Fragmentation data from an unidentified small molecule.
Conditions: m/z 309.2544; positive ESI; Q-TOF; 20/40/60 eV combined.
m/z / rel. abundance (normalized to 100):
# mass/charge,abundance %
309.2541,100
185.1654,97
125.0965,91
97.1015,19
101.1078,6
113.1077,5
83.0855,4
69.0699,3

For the [M+H]+ case the neutral comes to 309.2544 - 1.0073 = 308.2471 Da.
6 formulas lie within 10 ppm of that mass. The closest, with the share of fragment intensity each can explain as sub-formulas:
C11H32N8S +0.2 ppm, 17%
C18H32N2O2 +2.4 ppm, 100%
C11H29FN8O +7.4 ppm, 60%
C13H30F2N6 -9.3 ppm, 17%
best_formula=C18H32N2O2 ppm_error=+2.4 rdbe=4
The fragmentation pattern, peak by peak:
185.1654 C10H21N2O+, loss of C8H12O
125.0965 C8H13O+, loss of C10H20N2O
113.1077 C6H13N2+, loss of C12H20O2
101.1078 C5H13N2+, loss of C13H20O2
97.1015 C7H13+, loss of C11H20N2O2
83.0855 C6H11+, loss of C12H22N2O2
69.0699 C5H9+, loss of C13H24N2O2
These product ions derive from CC1(C)C(C(=O)N2CCCN(C3CCOCC3)CC2)C1(C)C, molecular formula C18H32N2O2.
